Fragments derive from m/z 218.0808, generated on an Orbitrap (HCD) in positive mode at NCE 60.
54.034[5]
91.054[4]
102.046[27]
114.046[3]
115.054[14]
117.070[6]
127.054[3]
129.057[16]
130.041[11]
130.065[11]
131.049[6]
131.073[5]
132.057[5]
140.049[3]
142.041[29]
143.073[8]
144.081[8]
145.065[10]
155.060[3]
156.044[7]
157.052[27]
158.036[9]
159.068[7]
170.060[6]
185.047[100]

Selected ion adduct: [M+H]+. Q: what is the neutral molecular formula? C12H11NO3. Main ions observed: 185.047 C11H7NO2+; 157.052 C10H7NO+; 142.041 C10H6O+; 130.065 C9H8N+; 129.057 C9H7N+. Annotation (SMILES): COc1ccccc1-c1c[nH]cc1C(=O)O.
